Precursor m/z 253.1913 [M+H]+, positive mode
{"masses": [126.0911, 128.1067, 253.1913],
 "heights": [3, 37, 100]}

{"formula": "C14H24N2O2", "rdbe": "4", "smiles": "NC1CCCC(C(=O)N2C3CCC2CC(O)C3)C1", "instrument": "Orbitrap ID-X", "collision_energy": "NCE 20%"}
